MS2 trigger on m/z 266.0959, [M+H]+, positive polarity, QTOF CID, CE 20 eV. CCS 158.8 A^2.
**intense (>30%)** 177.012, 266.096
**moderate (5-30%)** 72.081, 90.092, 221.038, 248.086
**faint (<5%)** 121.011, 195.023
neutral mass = 265.0885
formula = C12H15N3O2S
precursor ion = C12H16N3O2S+
groups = amide, alcohol, thiophene, pyrazole
smiles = c1c(-c2cccs2)n[nH]c1C(=O)N(CC)CCO
